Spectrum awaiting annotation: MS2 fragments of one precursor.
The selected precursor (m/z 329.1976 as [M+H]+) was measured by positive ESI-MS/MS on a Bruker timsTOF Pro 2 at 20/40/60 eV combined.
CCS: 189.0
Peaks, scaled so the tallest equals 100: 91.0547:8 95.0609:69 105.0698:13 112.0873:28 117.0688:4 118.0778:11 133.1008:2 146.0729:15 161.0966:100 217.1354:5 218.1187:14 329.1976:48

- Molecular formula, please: C18H24N4O2
- Structure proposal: CC(NC(=O)CNC(=O)c1ccc(C(C)(C)C)cc1)c1ncc[nH]1
